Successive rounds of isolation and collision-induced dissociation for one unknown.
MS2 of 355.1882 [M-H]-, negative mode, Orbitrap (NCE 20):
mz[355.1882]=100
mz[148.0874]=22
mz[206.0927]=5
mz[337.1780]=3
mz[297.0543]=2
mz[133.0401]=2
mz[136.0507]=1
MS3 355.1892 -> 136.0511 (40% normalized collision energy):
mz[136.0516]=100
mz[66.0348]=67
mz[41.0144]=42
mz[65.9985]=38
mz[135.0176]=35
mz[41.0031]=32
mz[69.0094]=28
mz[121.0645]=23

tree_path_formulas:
C18H23N6O2- -(C12H17N3O)-> C6H6N3O-
Question: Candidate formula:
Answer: C18H24N6O2
Question: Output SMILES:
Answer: O=C(NCC1CCC(c2nc(C3CC3)n[nH]2)O1)c1cccnc1N(C)C
Question: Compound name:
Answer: N-{[(2R,5S)-5-(3-cyclopropyl-1H-1,2,4-triazol-5-yl)oxolan-2-yl]methyl}-2-(dimethylamino)pyridine-3-carboxamide
